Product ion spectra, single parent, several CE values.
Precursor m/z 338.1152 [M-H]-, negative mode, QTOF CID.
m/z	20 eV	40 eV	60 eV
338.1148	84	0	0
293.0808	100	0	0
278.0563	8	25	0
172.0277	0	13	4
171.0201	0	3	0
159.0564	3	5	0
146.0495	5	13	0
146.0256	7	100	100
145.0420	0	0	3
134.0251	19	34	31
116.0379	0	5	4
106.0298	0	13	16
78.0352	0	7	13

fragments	278.0563 C15H8N3O3-; 172.0277 C9H4N2O2-; 146.0495 C8H6N2O-; 146.0256 C8H4NO2-; 134.0251 C7H4NO2-; 106.0298 C6H4NO-; 78.0352 C5H4N-
formula	C18H17N3O4
smiles	Cc1noc(-c2ccccc2C(=O)Nc2ccc(OCCO)cc2)n1
